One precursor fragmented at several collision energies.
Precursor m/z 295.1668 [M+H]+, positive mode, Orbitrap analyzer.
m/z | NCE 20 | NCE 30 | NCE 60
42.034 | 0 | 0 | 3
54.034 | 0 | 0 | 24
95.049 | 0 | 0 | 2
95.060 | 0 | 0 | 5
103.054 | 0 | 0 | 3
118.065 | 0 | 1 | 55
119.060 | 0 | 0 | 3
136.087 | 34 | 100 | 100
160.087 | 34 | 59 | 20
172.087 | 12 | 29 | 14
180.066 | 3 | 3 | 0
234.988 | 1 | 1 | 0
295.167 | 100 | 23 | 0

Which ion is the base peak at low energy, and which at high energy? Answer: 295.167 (C16H19N6+) and 136.087 (C7H10N3+), respectively.
{"fragments": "172.087 C10H10N3+; 160.087 C9H10N3+; 136.087 C7H10N3+", "formula": "C16H18N6", "smiles": "c1(-c2nnc(CNc3cc(C)nc(C)n3)n2C)ccccc1"}
